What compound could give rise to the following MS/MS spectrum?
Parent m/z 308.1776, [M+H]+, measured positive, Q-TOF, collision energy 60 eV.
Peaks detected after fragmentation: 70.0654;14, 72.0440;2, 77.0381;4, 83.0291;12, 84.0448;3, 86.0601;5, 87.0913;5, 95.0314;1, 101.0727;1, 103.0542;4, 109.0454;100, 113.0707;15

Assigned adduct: [M+H]+. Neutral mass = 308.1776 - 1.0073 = 307.1703 Da.
At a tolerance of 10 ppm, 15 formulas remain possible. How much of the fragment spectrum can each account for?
C9H22FN9S +0.1 ppm, 97%
C16H22FN3O2 +2.3 ppm, 99%
C9H19F2N9O +7.4 ppm, 98%
Top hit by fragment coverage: C16H22FN3O2 [+2.3 ppm, RDBE 7]
Identify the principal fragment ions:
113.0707 C5H9N2O+, loss of C11H14FNO
109.0454 C7H6F+, loss of C9H17N3O2; fluorobenzyl
103.0542 C8H7+, loss of C8H16FN3O2
87.0913 C4H11N2+, loss of C12H12FNO2
86.0601 C4H8NO+, loss of C12H15FN2O
77.0381 C6H5+, loss of C10H18FN3O2; phenyl
70.0654 C4H8N+, loss of C12H15FN2O2
Bond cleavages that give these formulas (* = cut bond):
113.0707 *N1CC(=O)NC(C)C1
77.0381 *c1cccc(*)c1
70.0654 *NCC(*)(C)C
Annotated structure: N-[2-(3-fluorophenyl)-2-methylpropyl]-3-methyl-5-oxopiperazine-1-carboxamide (C16H22FN3O2), CC1CN(C(=O)NCC(C)(C)c2cccc(F)c2)CC(=O)N1
